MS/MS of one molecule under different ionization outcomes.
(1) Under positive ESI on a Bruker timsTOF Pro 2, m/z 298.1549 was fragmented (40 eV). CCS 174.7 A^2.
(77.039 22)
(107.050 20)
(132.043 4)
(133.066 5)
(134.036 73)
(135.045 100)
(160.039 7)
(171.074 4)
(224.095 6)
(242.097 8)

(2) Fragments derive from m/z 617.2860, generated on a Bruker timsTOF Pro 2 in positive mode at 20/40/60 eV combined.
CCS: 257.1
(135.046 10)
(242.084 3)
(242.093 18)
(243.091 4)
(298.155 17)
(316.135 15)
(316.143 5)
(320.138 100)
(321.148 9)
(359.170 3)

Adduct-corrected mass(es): 297.1476 from 298.1549 as [M+H]+, 297.1484 from 617.2860 as [2M+Na]+.
- Which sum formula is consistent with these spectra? C17H19N3O2
- Assign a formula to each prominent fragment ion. from the [2M+Na]+ precursor, 320.138 C17H19N3NaO2+; 242.093 C13H12N3O2+
- Structure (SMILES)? COc1cccc(C(=O)Nc2cc(C#N)cn2C(C)(C)C)c1
- Exam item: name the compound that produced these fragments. N-(1-tert-butyl-4-cyano-1H-pyrrol-2-yl)-3-methoxybenzamide
